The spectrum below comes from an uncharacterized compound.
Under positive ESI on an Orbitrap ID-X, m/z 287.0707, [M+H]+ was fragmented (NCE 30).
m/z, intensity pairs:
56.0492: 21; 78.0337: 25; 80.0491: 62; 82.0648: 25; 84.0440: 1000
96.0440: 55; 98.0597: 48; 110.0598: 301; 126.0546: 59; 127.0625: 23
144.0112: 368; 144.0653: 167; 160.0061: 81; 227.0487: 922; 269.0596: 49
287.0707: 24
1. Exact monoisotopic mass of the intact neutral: 286.0623
2. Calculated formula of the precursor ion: C11H15N2O5S+
3. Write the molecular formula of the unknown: C11H14N2O5S
4. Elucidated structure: O=C(O)CC1CN(S(=O)(=O)c2cccnc2)CCO1
